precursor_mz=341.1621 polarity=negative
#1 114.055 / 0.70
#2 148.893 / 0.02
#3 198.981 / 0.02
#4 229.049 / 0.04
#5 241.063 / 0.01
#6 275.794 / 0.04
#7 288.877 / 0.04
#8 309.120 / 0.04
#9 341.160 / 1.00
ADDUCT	[M-H]-
FORMULA	C18H22N4O3
PRECURSOR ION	C18H21N4O3-
FRAGMENTS	114.055 C5H8NO2-
SMILES	CCc1c(NC(=O)NC2CC(C(=O)O)C2)cnn1-c1ccccc1C
INSTRUMENT	Bruker timsTOF Pro 2
COLLISION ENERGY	20 eV
CCS	198.2
